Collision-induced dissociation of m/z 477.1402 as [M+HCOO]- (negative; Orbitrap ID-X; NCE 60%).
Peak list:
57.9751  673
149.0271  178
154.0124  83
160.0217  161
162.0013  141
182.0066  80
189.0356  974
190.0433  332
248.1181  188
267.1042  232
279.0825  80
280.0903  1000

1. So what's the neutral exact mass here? 432.1420
2. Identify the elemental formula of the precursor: C25H22FN4O3S-
3. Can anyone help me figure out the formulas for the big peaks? 248.1181 C16H14N3-; 162.0013 C8H4NOS-; 57.9751 CNS-
4. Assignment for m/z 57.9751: CNS-
5. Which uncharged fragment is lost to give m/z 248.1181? C9H8FNO3S
6. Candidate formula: C24H21FN4OS
7. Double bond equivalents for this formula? 16
8. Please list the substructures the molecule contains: amide, thioether, benzene ring, aryl fluoride
9. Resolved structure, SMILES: O=C(CSc1nnc(Cc2ccccc2)n1Cc1ccccc1)Nc1ccc(F)cc1
